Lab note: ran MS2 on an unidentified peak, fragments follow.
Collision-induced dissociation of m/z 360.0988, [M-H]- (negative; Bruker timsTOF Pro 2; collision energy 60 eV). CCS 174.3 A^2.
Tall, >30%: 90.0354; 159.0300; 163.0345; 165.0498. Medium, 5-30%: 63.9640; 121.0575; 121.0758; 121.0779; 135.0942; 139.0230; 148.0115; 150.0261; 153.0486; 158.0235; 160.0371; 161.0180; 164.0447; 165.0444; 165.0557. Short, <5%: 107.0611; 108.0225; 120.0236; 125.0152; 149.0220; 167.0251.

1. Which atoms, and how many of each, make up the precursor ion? C15H17F3N3O2S-
2. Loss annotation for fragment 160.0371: C8H12N2O2S
3. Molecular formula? C15H18F3N3O2S
4. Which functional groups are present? aniline nitrogen; sulfonamide; benzene ring; pyrazole; trifluoromethyl
5. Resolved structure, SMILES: CCc1nn(C)c(CC)c1S(=O)(=O)Nc1ccccc1C(F)(F)F
